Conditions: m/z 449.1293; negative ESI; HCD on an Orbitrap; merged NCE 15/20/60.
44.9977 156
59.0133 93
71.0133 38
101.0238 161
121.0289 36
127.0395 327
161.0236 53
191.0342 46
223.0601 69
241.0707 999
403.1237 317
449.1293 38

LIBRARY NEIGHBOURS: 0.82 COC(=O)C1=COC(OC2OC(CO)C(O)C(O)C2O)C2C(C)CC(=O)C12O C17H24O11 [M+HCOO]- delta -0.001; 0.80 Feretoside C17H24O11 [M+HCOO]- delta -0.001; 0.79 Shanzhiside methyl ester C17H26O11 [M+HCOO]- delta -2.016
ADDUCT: [M+HCOO]-
FORMULA: C17H24O11
DIAGNOSTIC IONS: 59.0133 = acetate or sugar cross-ring ion
CLASS: Terpene glycosides
NP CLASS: Terpenoids > Monoterpenoids > Iridoids monoterpenoids
SMILES: COC(=O)C1=COC(OC2OC(CO)C(O)C(O)C2O)C2C1C=CC2(O)CO
NAME: Gardenoside
MAIN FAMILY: Rubiaceae
